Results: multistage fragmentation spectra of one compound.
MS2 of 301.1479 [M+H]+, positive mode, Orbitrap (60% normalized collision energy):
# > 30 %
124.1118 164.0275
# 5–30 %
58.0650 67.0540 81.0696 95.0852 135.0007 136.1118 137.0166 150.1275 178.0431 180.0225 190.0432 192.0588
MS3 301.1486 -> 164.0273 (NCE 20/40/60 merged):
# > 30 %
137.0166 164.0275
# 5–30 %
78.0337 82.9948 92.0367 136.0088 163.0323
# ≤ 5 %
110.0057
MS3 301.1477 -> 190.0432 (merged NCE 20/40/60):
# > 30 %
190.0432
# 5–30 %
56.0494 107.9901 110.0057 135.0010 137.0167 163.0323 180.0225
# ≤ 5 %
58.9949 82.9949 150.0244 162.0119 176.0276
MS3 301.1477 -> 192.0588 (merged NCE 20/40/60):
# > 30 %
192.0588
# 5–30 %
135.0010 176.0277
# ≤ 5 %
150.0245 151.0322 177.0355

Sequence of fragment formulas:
C16H21N4S+ -(C9H15N)-> C7H6N3S+
C16H21N4S+ -(C7H13N)-> C9H8N3S+
C16H21N4S+ -(C7H11N)-> C9H10N3S+
Formula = C16H20N4S
Smiles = c1cc2sc(N3CC(N4CC5CCCC5C4)C3)nc2cn1
